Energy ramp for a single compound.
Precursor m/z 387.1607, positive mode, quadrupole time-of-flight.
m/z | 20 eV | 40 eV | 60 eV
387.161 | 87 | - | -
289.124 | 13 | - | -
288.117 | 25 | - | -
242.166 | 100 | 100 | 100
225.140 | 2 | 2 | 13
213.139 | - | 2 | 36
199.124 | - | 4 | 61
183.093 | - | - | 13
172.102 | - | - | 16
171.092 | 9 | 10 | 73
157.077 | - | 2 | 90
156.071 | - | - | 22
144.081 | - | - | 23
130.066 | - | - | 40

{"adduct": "[M+H]+", "fragments": "288.117 C15H18N3OS+, 242.166 C15H20N3+, 225.140 C15H17N2+, 213.139 C14H17N2+, 199.124 C13H15N2+, 183.093 C12H11N2+, 171.092 C11H11N2+, 157.077 C10H9N2+", "formula": "C18H22N6O2S", "smiles": "Cn1nncc1S(=O)(=O)N1Cc2cnn(-c3ccccc3)c2CC(C)(C)C1"}
